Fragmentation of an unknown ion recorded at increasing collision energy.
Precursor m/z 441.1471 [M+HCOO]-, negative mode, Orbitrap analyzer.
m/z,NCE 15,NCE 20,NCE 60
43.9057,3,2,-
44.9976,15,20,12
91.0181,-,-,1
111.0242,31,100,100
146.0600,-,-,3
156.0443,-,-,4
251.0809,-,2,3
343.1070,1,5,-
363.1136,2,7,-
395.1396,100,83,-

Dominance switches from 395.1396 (C22H20FN2O4-) to 111.0242 (C9H3-) across the collision energy range.
formula	C22H21FN2O4
smiles	COC(=O)C1CC(Oc2ccccc2F)CN1C(=O)Cc1c[nH]c2ccccc12
